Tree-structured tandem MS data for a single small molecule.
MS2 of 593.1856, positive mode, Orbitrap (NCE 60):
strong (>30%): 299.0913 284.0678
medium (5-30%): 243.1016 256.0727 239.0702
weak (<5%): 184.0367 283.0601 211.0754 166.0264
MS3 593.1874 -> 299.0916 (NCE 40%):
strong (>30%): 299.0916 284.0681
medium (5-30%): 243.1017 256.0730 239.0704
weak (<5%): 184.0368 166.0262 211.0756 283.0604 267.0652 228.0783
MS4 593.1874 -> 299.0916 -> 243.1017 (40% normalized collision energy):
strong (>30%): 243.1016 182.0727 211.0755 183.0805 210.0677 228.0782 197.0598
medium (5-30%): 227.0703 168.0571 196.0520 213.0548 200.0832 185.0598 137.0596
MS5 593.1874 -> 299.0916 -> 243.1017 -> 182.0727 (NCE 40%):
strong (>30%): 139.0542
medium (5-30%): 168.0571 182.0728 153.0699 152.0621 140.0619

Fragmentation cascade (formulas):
C28H33O14+ -(C11H18O9)-> C17H15O5+ -(C2O2)-> C15H15O3+
How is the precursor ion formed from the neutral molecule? [M+H]+
Which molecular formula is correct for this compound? C28H32O14
Class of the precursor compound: Phenylpropanoids and polyketides > Isoflavonoids > Isoflavonoid O-glycosides
Molecular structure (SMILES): O(C)c1ccc(-c2coc3cc(OC4OC(COC5OCC(O)(CO)C5O)C(O)C(O)C4O)c(OC)cc3c2=O)cc1
Known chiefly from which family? Rutaceae
